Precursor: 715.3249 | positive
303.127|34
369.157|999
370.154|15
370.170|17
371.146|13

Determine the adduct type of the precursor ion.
[2M+Na]+
Q: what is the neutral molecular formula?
C22H22N2O2
Which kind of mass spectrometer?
Bruker timsTOF Pro 2
Energy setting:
20 eV
Collision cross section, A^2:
272.8
